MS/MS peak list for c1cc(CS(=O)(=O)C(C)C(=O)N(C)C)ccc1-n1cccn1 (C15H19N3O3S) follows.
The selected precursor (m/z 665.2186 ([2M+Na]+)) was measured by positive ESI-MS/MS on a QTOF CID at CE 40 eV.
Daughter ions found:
30-100%: 157.077 344.104. 5-30%: 280.142. 0-5%: 122.059.
Ion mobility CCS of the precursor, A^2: 253.9
